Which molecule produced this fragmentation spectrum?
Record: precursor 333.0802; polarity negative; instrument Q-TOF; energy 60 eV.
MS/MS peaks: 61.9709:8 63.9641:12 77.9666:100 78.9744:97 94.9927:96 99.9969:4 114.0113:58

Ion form [M-H]-; neutral M computed as 333.0802 + 1.0073 = 334.0875.
Filtering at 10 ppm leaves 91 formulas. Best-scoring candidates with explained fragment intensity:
C9H20ClFN4O4S -0.9 ppm, 100%
C11H16F5N2O2P +1.6 ppm, 97%
C10H18N6O3S2 -2.1 ppm, 100%
C12H19ClN4O3S +2.5 ppm, 100%
C11H19N4O4PS +3.0 ppm, 100%
Fragment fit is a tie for C12H19ClN4O3S and C10H18N6O3S2. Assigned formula C12H19ClN4O3S (+2.5 ppm, RDBE 5).
Fragment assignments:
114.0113 C5H5ClN-, loss of C7H13N3O3S
94.9927 H3N2O2S-, loss of C12H15ClN2O
78.9744 HNO2S-, loss of C12H17ClN3O
77.9666 NO2S-, loss of C12H18ClN3O
63.9641 O2S-, loss of C12H18ClN4O
Substructures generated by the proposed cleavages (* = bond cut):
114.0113 *c1cc(Cl)cn1C
94.9927 *NS(N)(=O)=O
78.9744 *S(N)(=O)=O
77.9666 *S(N)(=O)=O
So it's N(CC1CCCCN1C(=O)c1cc(Cl)cn1C)S(N)(=O)=O, which fits C12H19ClN4O3S.
